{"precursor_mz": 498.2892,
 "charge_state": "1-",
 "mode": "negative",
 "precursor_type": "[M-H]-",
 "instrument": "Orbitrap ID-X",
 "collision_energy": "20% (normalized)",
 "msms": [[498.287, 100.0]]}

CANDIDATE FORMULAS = C29H42ClN3O2 (-0.2 ppm), C26H45NO6S (-0.6 ppm), C19H42FN7O5S (+2.5 ppm), C23H42F4N3O2P (+2.8 ppm), C35H37N3 (-4.5 ppm); 52 CHNOPSFCl formulas within 5 ppm
FORMULA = C26H45NO6S
RDBE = 5
